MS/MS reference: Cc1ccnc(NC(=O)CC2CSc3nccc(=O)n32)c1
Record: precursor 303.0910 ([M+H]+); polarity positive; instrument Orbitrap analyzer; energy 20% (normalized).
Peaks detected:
109.076 18 C6H9N2+
167.027 5 C7H7N2OS+
175.087 46 C10H11N2O+
195.022 100 C8H7N2O2S+
303.091 74 C14H15N4O2S+
